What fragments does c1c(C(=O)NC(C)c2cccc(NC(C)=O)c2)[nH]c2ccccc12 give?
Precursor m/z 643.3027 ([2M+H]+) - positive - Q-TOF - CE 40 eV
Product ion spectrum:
118.0656 85 = C8H8N+
120.0816 37 = C8H10N+
161.0706 75 = C9H9N2O+
162.0918 999 = C10H12NO+
322.1561 91 = C19H20N3O2+
CCS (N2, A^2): 242.5
